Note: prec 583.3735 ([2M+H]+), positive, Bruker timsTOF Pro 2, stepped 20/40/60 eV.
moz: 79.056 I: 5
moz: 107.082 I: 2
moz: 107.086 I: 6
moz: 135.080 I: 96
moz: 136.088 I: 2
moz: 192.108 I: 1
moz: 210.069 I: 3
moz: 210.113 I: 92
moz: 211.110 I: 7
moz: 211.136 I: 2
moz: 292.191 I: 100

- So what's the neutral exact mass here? 291.1834
- Formula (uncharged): C17H25NO3
- Proposed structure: C1(OC(=O)CNC(=O)C2C3C4CCC(C4)C23)CCCCC1
